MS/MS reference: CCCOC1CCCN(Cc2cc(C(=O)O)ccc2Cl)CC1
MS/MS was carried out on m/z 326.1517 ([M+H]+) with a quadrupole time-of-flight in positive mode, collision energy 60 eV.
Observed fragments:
**Major** 169.0052 [C8H6ClO2+], 141.0104 [C7H6ClO+]
**Moderate** 77.0391 [C6H5+], 122.9998 [C7H4Cl+], 113.0156 [C6H6Cl+], 125.0155 [C7H6Cl+]
**Minor** 89.0391 [C7H5+]
Ion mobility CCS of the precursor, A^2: 174.5
